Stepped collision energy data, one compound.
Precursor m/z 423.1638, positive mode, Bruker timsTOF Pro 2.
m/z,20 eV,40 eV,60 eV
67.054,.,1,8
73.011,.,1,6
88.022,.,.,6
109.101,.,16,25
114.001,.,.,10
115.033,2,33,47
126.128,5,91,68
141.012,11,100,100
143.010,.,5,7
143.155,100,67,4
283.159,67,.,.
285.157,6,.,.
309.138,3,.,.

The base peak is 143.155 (C8H19N2+) when the collision energy is low and 141.012 (C5H5N2OS+) when it is high.
adduct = [M+H]+
formula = C18H26N6O2S2
smiles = C1(CNC(=O)Nc2nc(C)cs2)CCCC(CNC(=O)Nc2nc(C)cs2)C1
